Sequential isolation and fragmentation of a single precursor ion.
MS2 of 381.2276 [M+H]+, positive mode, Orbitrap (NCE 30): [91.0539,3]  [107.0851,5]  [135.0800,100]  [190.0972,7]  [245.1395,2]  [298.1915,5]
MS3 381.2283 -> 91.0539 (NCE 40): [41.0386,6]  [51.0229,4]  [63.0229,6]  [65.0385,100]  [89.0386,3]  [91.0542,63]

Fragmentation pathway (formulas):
C22H29N4O2+ -(C15H22N4O2)-> C7H7+
formula	C22H28N4O2
name	N-CYCLOPROPYL-6-(3-{[(2-ETHOXYPHENYL)METHYL]AMINO}PYRROLIDIN-1-YL)PYRIDINE-3-CARBOXAMIDE
smiles	c1cc(N2CCC(NCc3ccccc3OCC)C2)ncc1C(=O)NC1CC1
